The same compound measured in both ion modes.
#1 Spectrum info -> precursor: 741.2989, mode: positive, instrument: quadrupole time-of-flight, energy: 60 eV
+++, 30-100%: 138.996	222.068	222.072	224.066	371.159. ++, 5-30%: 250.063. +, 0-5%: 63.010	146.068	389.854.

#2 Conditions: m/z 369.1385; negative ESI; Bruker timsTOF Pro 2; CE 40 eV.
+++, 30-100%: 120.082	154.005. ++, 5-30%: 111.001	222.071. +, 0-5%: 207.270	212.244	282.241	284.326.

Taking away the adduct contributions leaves 370.1458 from 741.2989 as [2M+H]+; 370.1458 from 369.1385 as [M-H]-.
State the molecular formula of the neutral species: C21H23ClN2O2. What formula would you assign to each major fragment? from the [2M+H]+ precursor, 250.063 C13H13ClNO2+, 222.068 C12H13ClNO+, 138.996 C7H4ClO+. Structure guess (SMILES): CCc1ccc(NC(=O)C2CCN(C(=O)c3ccc(Cl)cc3)CC2)cc1.
